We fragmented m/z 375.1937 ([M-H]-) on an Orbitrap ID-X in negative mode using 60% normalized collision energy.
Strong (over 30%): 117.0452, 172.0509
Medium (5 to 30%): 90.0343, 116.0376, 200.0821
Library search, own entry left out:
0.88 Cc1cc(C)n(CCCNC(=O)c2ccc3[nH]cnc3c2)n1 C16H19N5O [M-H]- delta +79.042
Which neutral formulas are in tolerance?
C21H24N6O (-0.5 ppm), C19H33ClO5 (-1.8 ppm), C18H33FN2OS2 (-2.3 ppm); 31 CHNOPSFCl formulas within 5 ppm
Composition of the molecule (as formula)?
C21H24N6O
Fragment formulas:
90.0343 C6H4N-
Product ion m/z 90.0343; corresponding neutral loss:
C15H19N5O
IHD?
13
Q: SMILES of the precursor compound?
O=C(NCC1CCN(CCc2ccccc2)C1)c1ccc(-n2cnnn2)cc1
